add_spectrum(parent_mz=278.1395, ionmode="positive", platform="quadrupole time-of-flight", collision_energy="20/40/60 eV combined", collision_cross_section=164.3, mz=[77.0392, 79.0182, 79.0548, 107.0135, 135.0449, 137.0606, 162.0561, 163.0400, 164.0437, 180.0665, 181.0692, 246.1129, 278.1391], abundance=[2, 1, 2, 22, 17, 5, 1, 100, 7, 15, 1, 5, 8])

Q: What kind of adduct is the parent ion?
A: [M+H]+
Q: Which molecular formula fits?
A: C15H19NO4
Q: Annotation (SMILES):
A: COCC(NC(=O)c1ccc2c(c1)OCCO2)C1CC1
Q: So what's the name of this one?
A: N-(1-cyclopropyl-2-methoxyethyl)-2,3-dihydro-1,4-benzodioxine-6-carboxamide
